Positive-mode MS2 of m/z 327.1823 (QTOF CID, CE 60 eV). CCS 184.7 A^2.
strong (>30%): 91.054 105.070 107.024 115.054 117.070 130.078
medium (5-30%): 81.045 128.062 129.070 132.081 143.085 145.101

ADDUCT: [M+H]+
NEUTRAL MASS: 326.1743
PRECURSOR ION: C18H23N4O2+
FRAGMENTS: 117.070 C9H9+; 115.054 C9H7+; 91.054 C7H7+
DIAGNOSTIC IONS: 91.054 = benzyl/tropylium
FORMULA: C18H22N4O2
RDBE: 10
GROUPS: methoxy, urea, benzene ring, pyrimidine
SMILES: O(C)Cc1cc(NC(=O)N2CCc3ccccc3C2CC)ncn1
